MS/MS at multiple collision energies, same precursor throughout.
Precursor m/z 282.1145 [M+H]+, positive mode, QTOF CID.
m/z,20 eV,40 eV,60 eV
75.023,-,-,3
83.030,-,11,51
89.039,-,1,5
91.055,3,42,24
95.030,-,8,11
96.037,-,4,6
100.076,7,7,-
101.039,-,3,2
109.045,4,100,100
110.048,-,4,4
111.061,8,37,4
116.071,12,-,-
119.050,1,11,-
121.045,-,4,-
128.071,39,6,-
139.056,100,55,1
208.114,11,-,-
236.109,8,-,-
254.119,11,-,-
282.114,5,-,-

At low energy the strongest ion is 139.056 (C8H8FO+), but at high energy 109.045 (C7H6F+) outgrows it.
1. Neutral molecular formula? C14H16FNO4
2. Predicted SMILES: Cc1ccc(F)c(OCC(=O)N(CC(=O)O)C2CC2)c1
